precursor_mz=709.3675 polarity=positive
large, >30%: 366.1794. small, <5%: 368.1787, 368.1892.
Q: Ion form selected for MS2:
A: [2M+Na]+
Q: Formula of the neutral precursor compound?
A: C19H25N3O3
Q: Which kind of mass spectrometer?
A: Bruker timsTOF Pro 2
Q: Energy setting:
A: 40 eV
Q: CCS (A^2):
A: 261.1
